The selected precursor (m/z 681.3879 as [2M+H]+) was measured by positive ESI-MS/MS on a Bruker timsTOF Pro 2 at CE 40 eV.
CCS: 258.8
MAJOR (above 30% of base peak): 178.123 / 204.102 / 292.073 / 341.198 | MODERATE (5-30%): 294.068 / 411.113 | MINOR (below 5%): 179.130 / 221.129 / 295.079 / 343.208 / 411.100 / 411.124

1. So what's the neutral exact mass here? 340.1899
2. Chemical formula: C19H24N4O2
3. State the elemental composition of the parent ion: C38H49N8O4+
4. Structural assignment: COc1cccc2c1CCN(C(=O)NC1CCc3[nH]ncc3C1)CC2
5. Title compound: 6-methoxy-N-(4,5,6,7-tetrahydro-1H-indazol-5-yl)-2,3,4,5-tetrahydro-1H-3-benzazepine-3-carboxamide
